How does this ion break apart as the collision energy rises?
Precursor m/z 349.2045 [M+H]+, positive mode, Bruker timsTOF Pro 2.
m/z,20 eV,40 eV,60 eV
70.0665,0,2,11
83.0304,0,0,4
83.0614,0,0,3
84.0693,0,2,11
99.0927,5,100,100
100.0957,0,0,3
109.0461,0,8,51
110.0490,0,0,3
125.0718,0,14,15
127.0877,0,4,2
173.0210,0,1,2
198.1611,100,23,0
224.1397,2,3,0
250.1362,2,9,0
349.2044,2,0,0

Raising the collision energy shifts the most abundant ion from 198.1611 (C10H20N3O+) to 99.0927 (C5H11N2+).
FRAGMENTS	198.1611 C10H20N3O+; 109.0461 C7H6F+; 99.0927 C5H11N2+; 84.0693 C4H8N2+; 70.0665 C4H8N+
FORMULA	C18H25FN4O2
SMILES	O=C(CN1CCN(C(=O)NCc2ccc(F)cc2)CC1)N1CCCC1
